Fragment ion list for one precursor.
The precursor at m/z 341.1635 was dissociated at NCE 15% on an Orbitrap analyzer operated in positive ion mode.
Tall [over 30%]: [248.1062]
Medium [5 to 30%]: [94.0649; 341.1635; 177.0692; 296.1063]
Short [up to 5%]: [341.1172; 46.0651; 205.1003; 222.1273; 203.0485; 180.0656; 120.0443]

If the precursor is [M+H]+, then M = 341.1635 - 1.0073 = 340.1562 Da.
formula_candidates=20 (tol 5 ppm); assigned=C15H24N4O3S; error=-2.0 ppm; rdbe=6
Fragment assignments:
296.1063 C13H18N3O3S+, loss of dimethylamine or ethylamine (C2H7N)
248.1062 C9H18N3O3S+, loss of C6H7N
177.0692 C6H13N2O2S+, loss of C9H12N2O
94.0649 C6H8N+, loss of C9H17N3O3S
46.0651 C2H8N+, loss of C13H17N3O3S
Putative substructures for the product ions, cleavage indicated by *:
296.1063 *S(=O)(=O)N1CCC(CNC(=O)Nc2ccccc2)CC1
248.1062 *C(=O)NCC1CCN(S(=O)(=O)N(C)C)CC1
94.0649 *Nc1ccccc1
The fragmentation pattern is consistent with CN(C)S(=O)(=O)N1CCC(CNC(=O)Nc2ccccc2)CC1, formula C15H24N4O3S.
